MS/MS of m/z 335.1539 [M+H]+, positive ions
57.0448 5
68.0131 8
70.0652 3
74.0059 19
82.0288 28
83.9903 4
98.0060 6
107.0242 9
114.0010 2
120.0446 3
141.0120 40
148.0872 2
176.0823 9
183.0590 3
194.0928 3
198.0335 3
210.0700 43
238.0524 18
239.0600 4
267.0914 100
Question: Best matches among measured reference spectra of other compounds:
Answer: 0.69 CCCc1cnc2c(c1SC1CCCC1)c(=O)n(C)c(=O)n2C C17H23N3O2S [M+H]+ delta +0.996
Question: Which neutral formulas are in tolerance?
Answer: C17H28Cl2O2 (0.0 ppm), C16H22N4O2S (+0.8 ppm), C21H19FN2O (-4.5 ppm); 26 CHNOPSFCl formulas within 5 ppm
Question: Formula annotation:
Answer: C16H22N4O2S
Question: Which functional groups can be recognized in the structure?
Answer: thioether, pyrimidine
Question: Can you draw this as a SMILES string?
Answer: CCCc1nc(SC2CCCC2)c2c(=O)n(C)c(=O)n(C)c2n1
Question: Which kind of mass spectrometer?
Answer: Orbitrap ID-X
Question: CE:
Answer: NCE 60
